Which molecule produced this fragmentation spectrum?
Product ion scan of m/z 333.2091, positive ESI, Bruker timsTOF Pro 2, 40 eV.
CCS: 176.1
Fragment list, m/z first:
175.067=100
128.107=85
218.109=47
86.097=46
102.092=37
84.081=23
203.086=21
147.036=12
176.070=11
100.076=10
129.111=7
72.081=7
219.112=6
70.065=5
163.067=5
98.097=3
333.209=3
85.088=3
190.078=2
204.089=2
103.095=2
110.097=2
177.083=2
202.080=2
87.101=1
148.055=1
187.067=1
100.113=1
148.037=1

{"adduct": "[M+H]+", "neutral_mass": "332.2012", "precursor_ion": "C18H26FN4O+", "fragments": "218.109 C12H13FN3+, 175.067 C10H8FN2+, 128.107 C7H14NO+, 102.092 C5H12NO+, 86.097 C5H12N+", "diagnostic_ions": "100.076 = methylene-morpholinium", "formula": "C18H25FN4O", "rdbe": "8", "groups": "tertiary amine, aniline nitrogen, nitrile, benzene ring, piperazine, morpholine, aryl fluoride", "smiles": "C1CN(c2ccc(F)cc2C#N)CCN1CC1CN(CC)CCO1", "name": "2-{4-[(4-ethylmorpholin-2-yl)methyl]piperazin-1-yl}-5-fluorobenzonitrile"}
